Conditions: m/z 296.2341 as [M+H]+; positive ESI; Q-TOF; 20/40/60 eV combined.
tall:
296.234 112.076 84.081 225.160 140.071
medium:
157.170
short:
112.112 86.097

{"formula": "C16H29N3O2", "name": "N-ethyl-2-(2-oxopiperidin-1-yl)-N-[3-(pyrrolidin-1-yl)propyl]acetamide", "smiles": "C1(=O)CCCCN1CC(=O)N(CC)CCCN1CCCC1"}
